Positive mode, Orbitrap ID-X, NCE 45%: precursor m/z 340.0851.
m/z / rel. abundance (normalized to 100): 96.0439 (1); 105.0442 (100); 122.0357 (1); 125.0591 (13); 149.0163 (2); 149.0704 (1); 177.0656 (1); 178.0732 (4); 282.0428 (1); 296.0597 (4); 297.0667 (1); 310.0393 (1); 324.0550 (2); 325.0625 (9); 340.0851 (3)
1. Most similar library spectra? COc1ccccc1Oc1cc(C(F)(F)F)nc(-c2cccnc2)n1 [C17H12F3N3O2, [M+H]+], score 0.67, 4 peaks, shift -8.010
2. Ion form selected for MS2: [M+H]+
3. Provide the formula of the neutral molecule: C16H13N5O2S
4. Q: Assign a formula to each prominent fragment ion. 325.0625 C15H11N5O2S+, 296.0597 C14H10N5OS+, 125.0591 C7H9O2+
5. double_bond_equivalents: 13
6. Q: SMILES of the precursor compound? COc1cc(OC)cc(-c2nn3c(-c4ccccn4)nnc3s2)c1
